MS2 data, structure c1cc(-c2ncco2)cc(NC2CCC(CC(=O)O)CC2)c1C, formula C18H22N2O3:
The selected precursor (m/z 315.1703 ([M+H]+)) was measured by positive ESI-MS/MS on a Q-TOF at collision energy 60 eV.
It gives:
67.0541 -> I=9 "C5H7+" / 77.0386 -> I=31 "C6H5+"
79.0542 -> I=51 "C6H7+" / 81.0698 -> I=78 "C6H9+"
91.0546 -> I=9 "C7H7+" / 95.0859 -> I=17 "C7H11+"
103.0547 -> I=34 "C8H7+" / 104.0509 -> I=18 "C7H6N+"
105.0575 -> I=16 "C7H7N+" / 106.0653 -> I=25 "C7H8N+"
120.0813 -> I=65 "C8H10N+" / 130.0655 -> I=41 "C9H8N+"
131.0630 -> I=26 / 132.0687 -> I=100 "C8H8N2+"
134.0604 -> I=10 / 145.0767 -> I=35 "C9H9N2+"
146.0839 -> I=35 "C9H10N2+" / 158.0609 -> I=22 "C10H8NO+"
160.0638 -> I=62 "C9H8N2O+" / 175.0870 -> I=60 "C10H11N2O+"
Collision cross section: 171.7
